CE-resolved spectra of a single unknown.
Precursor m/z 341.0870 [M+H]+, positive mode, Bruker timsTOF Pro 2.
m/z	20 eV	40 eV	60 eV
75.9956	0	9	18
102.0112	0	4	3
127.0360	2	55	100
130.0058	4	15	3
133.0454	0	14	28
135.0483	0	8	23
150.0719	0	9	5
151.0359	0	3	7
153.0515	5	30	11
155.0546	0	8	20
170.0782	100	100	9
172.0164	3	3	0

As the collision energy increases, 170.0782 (C9H10F2N+) gives way to 127.0360 (C7H5F2+) as the dominant ion.
{"fragments": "170.0782 C9H10F2N+, 155.0546 C8H7F2N+, 153.0515 C9H7F2+, 135.0483 C8H6FN+, 130.0058 C5H5ClNO+, 127.0360 C7H5F2+, 75.9956 C2H3ClN+", "formula": "C16H15ClF2N2O2", "smiles": "Cc1noc(Cl)c1CCC(=O)NC1CC1c1c(F)cccc1F", "name": "3-(5-chloro-3-methyl-1,2-oxazol-4-yl)-N-[(1R,2S)-2-(2,6-difluorophenyl)cyclopropyl]propanamide"}
